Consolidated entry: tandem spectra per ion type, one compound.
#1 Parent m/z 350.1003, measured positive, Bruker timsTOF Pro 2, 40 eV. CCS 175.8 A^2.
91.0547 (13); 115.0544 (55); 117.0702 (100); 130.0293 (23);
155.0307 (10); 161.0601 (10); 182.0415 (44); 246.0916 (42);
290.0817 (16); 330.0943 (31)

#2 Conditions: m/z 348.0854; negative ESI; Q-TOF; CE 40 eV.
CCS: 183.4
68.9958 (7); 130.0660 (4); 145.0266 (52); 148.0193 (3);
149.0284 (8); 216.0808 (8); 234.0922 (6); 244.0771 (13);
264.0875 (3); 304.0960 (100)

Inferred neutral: 349.0930 from 350.1003 as [M+H]+, 349.0927 from 348.0854 as [M-H]-
Formula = C18H14F3NO3
Fragments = from the [M+H]+ precursor, 330.0943 C18H14F2NO3+, 246.0916 C17H12NO+, 182.0415 C9H6F2NO+, 117.0702 C9H9+, 115.0544 C9H7+
Smiles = O=C(O)c1ccc2c(c1)CN(C(=O)c1ccccc1C(F)(F)F)CC2
